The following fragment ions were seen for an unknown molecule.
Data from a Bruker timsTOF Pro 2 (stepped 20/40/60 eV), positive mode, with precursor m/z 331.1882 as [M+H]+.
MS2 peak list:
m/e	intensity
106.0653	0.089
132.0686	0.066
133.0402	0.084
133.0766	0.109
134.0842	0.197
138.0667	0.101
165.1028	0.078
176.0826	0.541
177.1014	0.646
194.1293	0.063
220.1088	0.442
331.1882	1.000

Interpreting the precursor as [M+H]+ gives M = 331.1882 - 1.0073, i.e. 330.1809 Da.
Of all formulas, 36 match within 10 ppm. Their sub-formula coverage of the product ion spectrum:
C16H22N6O2 +1.5 ppm, 100%
C11H23ClN10 +4.1 ppm, 82%
C9H27N6O5P +8.7 ppm, 59%
Result: C16H22N6O2 explains the most MS/MS signal at +1.5 ppm, RDBE 9.
Formulas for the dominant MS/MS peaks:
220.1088 C11H14N3O2+, loss of C5H9N3
177.1014 C10H13N2O+, loss of C6H10N4O
176.0826 C9H10N3O+, loss of C7H13N3O
165.1028 C9H13N2O+, loss of C7H10N4O
138.0667 C6H8N3O+, loss of C10H15N3O
134.0842 C8H10N2+, loss of C8H13N4O2
133.0766 C8H9N2+, loss of C8H14N4O2
133.0402 C7H5N2O+, loss of C9H18N4O
132.0686 C8H8N2+, loss of C8H15N4O2
Explained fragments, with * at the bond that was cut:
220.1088 *C(=O)NCc1ccc(N2CCOCC2)nc1
177.1014 *Cc1ccc(N2CCOCC2)nc1
165.1028 *c1ccc(N2CCOCC2)nc1
138.0667 *C(=O)Nc1cnn(CC)c1
Correct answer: c1c(NC(=O)NCc2ccc(N3CCOCC3)nc2)cnn1CC with formula C16H22N6O2
